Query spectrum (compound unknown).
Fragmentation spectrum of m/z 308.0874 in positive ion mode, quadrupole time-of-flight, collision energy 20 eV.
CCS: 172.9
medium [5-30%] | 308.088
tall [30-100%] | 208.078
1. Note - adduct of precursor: [M+H]+
2. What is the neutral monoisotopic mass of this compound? 307.0791
3. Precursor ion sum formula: C14H15FN3O2S+
4. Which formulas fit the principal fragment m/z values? 208.078 C11H11FNO2+
5. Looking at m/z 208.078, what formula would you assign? C11H11FNO2+
6. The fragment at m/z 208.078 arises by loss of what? C3H4N2S
7. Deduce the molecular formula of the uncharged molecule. C14H14FN3O2S
8. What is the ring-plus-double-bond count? 9
9. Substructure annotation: amide, aniline nitrogen, benzene ring, morpholine, thiazole, aryl fluoride
10. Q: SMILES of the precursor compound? O=C(Nc1nccs1)c1ccc(N2CCOCC2)c(F)c1
